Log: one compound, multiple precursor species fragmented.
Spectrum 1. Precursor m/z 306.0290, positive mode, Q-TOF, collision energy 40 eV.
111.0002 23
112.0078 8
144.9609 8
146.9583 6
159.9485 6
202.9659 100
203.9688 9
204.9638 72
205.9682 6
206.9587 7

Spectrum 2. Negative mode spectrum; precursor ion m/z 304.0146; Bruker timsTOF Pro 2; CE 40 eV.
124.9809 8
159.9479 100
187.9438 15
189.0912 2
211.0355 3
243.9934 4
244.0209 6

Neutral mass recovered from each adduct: 305.0217 from 306.0290 as [M+H]+, 305.0219 from 304.0146 as [M-H]-.
Formula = C12H13Cl2NO4
Fragments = from the [M-H]- precursor, 243.9934 C10H8Cl2NO2-, 187.9438 C7H2Cl2O2-, 159.9479 C6H2Cl2O-, 124.9809 C6H2ClO-
Smiles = C(C)(C)(NC(=O)c1cc(Cl)c(OC)c(Cl)c1)C(=O)O
